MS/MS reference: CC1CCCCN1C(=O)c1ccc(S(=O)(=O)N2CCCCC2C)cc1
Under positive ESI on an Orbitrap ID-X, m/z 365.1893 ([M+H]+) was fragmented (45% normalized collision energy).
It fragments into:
- 55.0542 [0.098] "C4H7+"
- 83.0855 [0.038] "C6H11+"
- 98.0964 [0.097] "C6H12N+"
- 105.0334 [0.640] "C7H5O+"
- 126.0912 [0.024] "C7H12NO+"
- 146.0635 [0.025] "C6H12NOS+"
- 184.0064 [0.025] "C7H6NO3S+"
- 202.1226 [0.653] "C13H16NO+"
- 203.1304 [0.048] "C13H17NO+"
- 213.0329 [0.027] "C8H9N2O3S+"
- 266.0844 [1.000] "C13H16NO3S+"
- 283.1114 [0.034] "C13H19N2O3S+"
- 365.1889 [0.354] "C19H29N2O3S+"
